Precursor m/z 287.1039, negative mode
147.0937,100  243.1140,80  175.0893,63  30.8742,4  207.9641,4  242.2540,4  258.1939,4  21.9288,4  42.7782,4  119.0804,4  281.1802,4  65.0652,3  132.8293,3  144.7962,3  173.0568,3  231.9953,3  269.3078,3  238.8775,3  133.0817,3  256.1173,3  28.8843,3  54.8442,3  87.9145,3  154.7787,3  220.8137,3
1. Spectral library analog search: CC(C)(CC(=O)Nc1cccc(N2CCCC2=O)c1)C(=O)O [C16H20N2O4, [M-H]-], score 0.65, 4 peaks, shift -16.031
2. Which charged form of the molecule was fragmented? [M-H]-
3. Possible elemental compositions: C15H16N2O4 (+0.6 ppm), C12H20ClF3O2 (+2.7 ppm), C18H15F3 (-4.9 ppm); 38 CHNOPSFCl formulas within 10 ppm
4. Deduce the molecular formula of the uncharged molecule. C15H16N2O4
5. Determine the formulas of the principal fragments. 243.1140 C14H15N2O2-; 175.0893 C10H11N2O-; 147.0937 C9H11N2-
6. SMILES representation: O=C(O)C1CC1C(=O)Nc1cccc(N2CCCC2=O)c1
7. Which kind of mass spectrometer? Bruker timsTOF Pro 2
8. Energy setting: 40 eV
9. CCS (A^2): 178.6
